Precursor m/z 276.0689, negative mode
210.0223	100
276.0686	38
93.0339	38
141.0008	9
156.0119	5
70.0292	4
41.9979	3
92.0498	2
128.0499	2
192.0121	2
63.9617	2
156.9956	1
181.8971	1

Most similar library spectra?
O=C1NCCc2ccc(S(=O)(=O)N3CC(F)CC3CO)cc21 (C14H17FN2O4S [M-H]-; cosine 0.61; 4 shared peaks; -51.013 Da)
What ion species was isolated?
[M-H]-
Neutral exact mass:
277.0773
Give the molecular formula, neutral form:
C14H15NO3S
Can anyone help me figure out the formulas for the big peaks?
210.0223 C9H8NO3S-; 141.0008 C6H5O2S-; 93.0339 C6H5O-
Any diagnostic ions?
41.9979 = cyanate
Substructures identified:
amide, sulfonamide, benzene ring
Structure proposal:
O=C(NS(=O)(=O)c1ccccc1)C1CC2C=CC1C2
Which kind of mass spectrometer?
Orbitrap ID-X
Collision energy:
NCE 20/30/60 merged
